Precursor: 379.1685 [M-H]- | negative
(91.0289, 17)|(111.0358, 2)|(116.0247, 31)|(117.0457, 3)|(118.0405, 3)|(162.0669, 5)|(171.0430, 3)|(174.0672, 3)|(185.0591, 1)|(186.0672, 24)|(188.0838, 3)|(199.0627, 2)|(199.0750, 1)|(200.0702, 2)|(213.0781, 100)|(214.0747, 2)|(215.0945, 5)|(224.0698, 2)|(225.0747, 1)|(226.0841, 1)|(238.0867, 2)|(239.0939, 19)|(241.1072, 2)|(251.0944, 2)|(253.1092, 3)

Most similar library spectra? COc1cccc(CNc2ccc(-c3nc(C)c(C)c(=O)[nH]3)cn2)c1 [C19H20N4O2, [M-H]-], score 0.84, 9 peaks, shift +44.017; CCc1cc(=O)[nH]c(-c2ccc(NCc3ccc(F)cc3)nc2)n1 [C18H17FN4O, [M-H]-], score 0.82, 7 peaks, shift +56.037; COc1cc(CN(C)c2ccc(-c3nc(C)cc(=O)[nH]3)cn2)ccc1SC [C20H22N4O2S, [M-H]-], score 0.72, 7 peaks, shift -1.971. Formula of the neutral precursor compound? C20H21FN6O. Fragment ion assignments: 253.1092 C14H13N4O-, 239.0939 C13H11N4O-, 215.0945 C11H11N4O-, 213.0781 C11H9N4O-, 188.0838 C10H10N3O-, 186.0672 C10H8N3O-, 91.0289 C5H3N2-. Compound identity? 6-ethyl-2-(6-{[1-(3-fluoropyridin-2-yl)pyrrolidin-3-yl]amino}pyridin-3-yl)-3,4-dihydropyrimidin-4-one. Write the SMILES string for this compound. CCc1cc(=O)[nH]c(-c2ccc(NC3CCN(c4ncccc4F)C3)nc2)n1. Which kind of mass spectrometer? Bruker timsTOF Pro 2. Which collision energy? 60 eV. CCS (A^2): 218.1.
